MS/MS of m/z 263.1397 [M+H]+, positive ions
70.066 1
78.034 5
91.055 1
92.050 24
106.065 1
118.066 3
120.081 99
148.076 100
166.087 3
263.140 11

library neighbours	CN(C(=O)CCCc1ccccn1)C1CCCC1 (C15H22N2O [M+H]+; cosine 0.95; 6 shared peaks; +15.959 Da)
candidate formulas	C14H18N2O3 (+2.6 ppm), C12H23O4P (-3.7 ppm), C13H23ClO3 (-4.4 ppm), C9H18F4N2O2 (+7.6 ppm); 13 CHNOPSFCl formulas within 10 ppm
formula	C14H18N2O3
fragments	148.076 C9H10NO+, 120.081 C8H10N+, 92.050 C6H6N+, 78.034 C5H4N+
smiles	O=C(O)C1CCCN1C(=O)CCCc1ccccn1
name	(2R)-1-[4-(pyridin-2-yl)butanoyl]pyrrolidine-2-carboxylic acid
instrument	Bruker timsTOF Pro 2
collision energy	20/40/60 eV combined
ccs	157.3
